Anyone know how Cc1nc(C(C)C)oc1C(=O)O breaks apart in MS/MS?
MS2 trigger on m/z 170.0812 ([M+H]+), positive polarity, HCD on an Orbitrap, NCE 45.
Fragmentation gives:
peakList = [(154.050,1.00,"C7H8NO3+"),(155.058,0.71,"C7H9NO3+"),(111.068,0.38,"C6H9NO+"),(170.081,0.36,"C8H12NO3+"),(110.060,0.25,"C6H8NO+"),(84.044,0.23,"C4H6NO+"),(56.049,0.22,"C3H6N+"),(128.034,0.22,"C5H6NO3+"),(126.091,0.20,"C7H12NO+"),(41.039,0.07,"C3H5+"),(43.054,0.06,"C3H7+"),(81.057,0.06,"C5H7N+"),(42.034,0.04),(55.018,0.03),(57.033,0.03),(55.054,0.03),(70.065,0.03)]
